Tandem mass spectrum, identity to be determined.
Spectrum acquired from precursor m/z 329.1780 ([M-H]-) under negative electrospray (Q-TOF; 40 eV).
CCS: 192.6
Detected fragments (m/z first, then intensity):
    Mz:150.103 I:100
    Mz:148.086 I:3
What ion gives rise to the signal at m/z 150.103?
C8H12N3-
Which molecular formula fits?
C18H23FN4O
What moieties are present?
urea, benzene ring, piperidine, imidazole, aryl fluoride
Identify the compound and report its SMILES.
c1(C(C)NC(=O)N2CCC(c3c[nH]cn3)CC2)ccc(C)c(F)c1
